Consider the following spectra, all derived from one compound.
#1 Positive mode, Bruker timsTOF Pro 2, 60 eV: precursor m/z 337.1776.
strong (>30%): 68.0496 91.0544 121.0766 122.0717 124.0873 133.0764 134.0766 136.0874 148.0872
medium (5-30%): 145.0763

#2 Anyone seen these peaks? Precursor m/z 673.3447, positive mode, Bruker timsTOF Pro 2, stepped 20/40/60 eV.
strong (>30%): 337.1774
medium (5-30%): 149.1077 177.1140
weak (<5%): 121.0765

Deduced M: 336.1703 from 337.1776 as [M+H]+, 336.1687 from 673.3447 as [2M+H]+.
Question: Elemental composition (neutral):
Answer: C18H20N6O
Question: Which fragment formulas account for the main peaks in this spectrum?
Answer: from the [2M+H]+ precursor, 337.1774 C18H21N6O+; 177.1140 C9H13N4+
Question: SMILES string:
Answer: c12nnc(C3CC3)n1CCN(Cc1nc(-c3cccc(C)c3)no1)C2
